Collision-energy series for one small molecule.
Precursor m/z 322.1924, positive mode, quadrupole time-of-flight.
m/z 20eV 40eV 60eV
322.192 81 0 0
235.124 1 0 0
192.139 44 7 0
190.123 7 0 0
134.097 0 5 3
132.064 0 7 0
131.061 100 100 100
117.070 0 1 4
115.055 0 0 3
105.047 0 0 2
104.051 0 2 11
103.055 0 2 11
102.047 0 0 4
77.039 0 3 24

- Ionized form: [M+H]+
- Which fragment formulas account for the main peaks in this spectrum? 192.139 C12H18NO+, 131.061 C8H7N2+, 103.055 C8H7+, 77.039 C6H5+
- MolecularFormula: C20H23N3O
- Can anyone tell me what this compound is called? 6-[(3,5-dimethyl-2-phenylmorpholin-4-yl)methyl]-1H-indazole
- SMILES: CC1COC(c2ccccc2)C(C)N1Cc1ccc2cn[nH]c2c1
